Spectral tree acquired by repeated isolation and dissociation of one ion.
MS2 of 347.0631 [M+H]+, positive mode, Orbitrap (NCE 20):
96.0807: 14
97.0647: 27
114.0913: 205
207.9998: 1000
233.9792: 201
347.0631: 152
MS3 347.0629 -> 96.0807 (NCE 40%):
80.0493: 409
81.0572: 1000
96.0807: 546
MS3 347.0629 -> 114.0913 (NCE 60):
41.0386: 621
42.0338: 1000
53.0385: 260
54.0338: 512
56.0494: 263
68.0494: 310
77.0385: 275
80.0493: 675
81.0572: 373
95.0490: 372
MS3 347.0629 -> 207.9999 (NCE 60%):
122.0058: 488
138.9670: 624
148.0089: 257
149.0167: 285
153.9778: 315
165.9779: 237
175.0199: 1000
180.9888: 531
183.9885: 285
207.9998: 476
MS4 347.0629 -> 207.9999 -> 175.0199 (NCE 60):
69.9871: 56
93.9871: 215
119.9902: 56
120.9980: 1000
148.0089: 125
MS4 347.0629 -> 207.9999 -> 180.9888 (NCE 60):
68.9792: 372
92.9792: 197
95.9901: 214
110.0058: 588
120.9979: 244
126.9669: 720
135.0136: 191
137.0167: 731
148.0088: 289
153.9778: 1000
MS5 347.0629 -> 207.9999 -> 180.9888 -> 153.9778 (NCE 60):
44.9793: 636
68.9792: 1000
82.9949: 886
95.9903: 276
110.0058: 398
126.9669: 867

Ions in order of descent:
C15H15N4O2S2+ -(C9H5N3O2S2)-> C6H10N+
C15H15N4O2S2+ -(C9H3N3OS2)-> C6H12NO+
C15H15N4O2S2+ -(C7H9NO2)-> C8H6N3S2+ -(HS)-> C8H5N3S+
C15H15N4O2S2+ -(C7H9NO2)-> C8H6N3S2+ -(CHN)-> C7H5N2S2+ -(CHN)-> C6H4NS2+
1. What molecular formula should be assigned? C15H14N4O2S2
2. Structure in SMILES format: C=CC1OCCC1NC(=O)Nc1nc2ccc3scnc3c2s1
